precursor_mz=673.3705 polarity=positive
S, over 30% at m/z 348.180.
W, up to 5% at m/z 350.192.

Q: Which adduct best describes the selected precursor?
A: [2M+Na]+
Q: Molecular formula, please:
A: C18H23N5O
Q: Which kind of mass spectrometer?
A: Bruker timsTOF Pro 2
Q: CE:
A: 40 eV
Q: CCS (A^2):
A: 272.0
